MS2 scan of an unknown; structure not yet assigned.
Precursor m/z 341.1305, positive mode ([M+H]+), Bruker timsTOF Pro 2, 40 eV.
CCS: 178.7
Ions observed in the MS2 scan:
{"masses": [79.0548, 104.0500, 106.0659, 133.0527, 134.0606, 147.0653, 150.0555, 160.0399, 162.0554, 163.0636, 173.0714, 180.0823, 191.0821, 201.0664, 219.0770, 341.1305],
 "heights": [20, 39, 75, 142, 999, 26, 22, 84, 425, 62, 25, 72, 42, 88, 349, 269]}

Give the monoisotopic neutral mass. 340.1223. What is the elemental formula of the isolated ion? C19H18FN2O3+. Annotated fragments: 219.0770 C11H11N2O3+, 162.0554 C9H8NO2+, 133.0527 C8H7NO+. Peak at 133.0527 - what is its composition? C8H7NO+. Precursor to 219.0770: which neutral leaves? C8H7F. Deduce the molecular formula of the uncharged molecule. C19H17FN2O3. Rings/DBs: 12. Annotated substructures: amide; alcohol; benzene ring; pyridine; pyrrolidine; furan; aryl fluoride. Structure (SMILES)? C1(c2cccc(F)c2)CC(O)CN1C(=O)c1cc2nc(C)ccc2o1. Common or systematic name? 5-(3-fluorophenyl)-1-{5-methylfuro[3,2-b]pyridine-2-carbonyl}pyrrolidin-3-ol.
